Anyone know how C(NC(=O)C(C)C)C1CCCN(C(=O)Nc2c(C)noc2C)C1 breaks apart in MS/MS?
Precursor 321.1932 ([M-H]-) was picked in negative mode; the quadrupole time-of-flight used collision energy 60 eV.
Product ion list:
high (>30%):
86.061 [C4H8NO-] / 183.151 [C10H19N2O-]
mid (5-30%):
82.066 [C5H8N-] / 96.009 / 123.019 [C5H3N2O2-] / 138.042 [C6H6N2O2-] / 181.134 [C10H17N2O-]
CCS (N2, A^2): 177.8
